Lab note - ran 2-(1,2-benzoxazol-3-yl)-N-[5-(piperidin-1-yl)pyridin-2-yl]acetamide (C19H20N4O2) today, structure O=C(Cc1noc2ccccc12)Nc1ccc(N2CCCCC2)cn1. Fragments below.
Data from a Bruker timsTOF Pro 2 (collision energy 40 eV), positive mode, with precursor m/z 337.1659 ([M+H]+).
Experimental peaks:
**big peaks** 204.1136 [C11H14N3O+],178.1343 [C10H16N3+],161.1078 [C10H13N2+]
**mid-size peaks** 177.1270,176.1187 [C10H14N3+],95.0611 [C5H7N2+],134.0972,132.0449 [C8H6NO+]
